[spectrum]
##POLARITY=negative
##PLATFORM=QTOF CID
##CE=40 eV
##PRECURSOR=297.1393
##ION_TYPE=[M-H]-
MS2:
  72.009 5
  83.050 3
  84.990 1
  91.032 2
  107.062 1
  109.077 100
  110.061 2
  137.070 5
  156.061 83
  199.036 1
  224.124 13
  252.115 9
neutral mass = 298.1463
formula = C13H22N4O2S
groups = amide; alcohol; aniline nitrogen; piperidine
smiles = CC(C)(C)c1nsc(N2CCC(C(O)C(N)=O)CC2)n1
